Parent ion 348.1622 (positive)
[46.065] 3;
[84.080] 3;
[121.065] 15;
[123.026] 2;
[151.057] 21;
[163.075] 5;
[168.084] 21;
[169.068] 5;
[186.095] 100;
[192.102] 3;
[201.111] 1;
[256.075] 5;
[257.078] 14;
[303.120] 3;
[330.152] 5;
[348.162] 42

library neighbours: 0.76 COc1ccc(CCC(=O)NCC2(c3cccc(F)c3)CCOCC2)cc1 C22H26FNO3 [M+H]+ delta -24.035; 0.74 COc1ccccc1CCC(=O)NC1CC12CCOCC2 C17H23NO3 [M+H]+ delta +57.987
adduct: [M+H]+
candidate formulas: C12H19F6N5 (+1.3 ppm), C16H23F2NO5 (+1.4 ppm), C19H25NO3S (-1.7 ppm), C13H24F3NO6 (-1.9 ppm), C12H25N7OS2 (-3.7 ppm); 26 CHNOPSFCl formulas within 5 ppm
formula: C19H25NO3S
precursor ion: C19H26NO3S+
fragments: 186.095 C9H16NOS+, 168.084 C9H14NS+, 151.057 C9H11S+
diagnostic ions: 121.065 = methoxybenzyl
smiles: COc1ccc(CCC(=O)NCCC(CCO)c2cccs2)cc1
instrument: Orbitrap ID-X
collision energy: NCE 20%
